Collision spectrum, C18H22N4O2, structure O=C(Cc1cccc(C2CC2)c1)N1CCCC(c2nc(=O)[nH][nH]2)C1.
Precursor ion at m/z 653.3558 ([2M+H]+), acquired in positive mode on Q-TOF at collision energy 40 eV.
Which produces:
strong (>30%): 327.1819 [C18H23N4O2+]
medium (5-30%): 169.1094 [C7H13N4O+]
weak (<5%): 131.0841 [C10H11+]
